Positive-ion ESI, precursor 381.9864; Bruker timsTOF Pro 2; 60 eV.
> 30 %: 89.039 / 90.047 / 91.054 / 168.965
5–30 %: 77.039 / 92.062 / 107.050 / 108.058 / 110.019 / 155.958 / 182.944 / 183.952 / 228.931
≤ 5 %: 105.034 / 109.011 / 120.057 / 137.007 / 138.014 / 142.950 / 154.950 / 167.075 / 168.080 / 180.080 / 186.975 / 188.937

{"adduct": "[M+H]+", "formula": "C14H12BrN3O3S", "smiles": "COc1cc(C)c(Br)cc1S(=O)(=O)n1nnc2ccccc21"}
